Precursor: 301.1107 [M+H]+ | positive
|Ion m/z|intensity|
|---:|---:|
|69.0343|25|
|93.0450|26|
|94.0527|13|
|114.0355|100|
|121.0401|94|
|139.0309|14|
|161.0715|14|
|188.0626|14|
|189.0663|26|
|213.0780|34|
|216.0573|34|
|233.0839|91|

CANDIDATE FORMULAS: C16H17N2O2P (+2.2 ppm), C15H13FN4O2 (+3.9 ppm), C15H22ClO2P (-3.9 ppm), C12H23ClFO3P (-7.7 ppm); 44 CHNOPSFCl formulas within 10 ppm
FORMULA: C15H13FN4O2
RDBE: 11
SMILES: O=C(Nc1ccncc1F)c1ccnc(NC(=O)C2CC2)c1
INSTRUMENT: Bruker timsTOF Pro 2
COLLISION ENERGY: 40 eV
